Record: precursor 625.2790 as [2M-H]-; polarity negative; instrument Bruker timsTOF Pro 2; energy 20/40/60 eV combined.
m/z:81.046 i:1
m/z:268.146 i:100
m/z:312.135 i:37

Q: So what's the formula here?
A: C17H19N3O3
Q: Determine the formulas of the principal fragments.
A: 312.135 C17H18N3O3-, 268.146 C16H18N3O-
Q: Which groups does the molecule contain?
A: carboxylic acid; amide; benzene ring; pyrazole
Q: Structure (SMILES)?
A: Cn1nccc1C(NC(=O)C1CCc2ccccc2C1)C(=O)O
Q: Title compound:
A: 2-(1-methyl-1H-pyrazol-5-yl)-2-[(1,2,3,4-tetrahydronaphthalen-2-yl)formamido]acetic acid
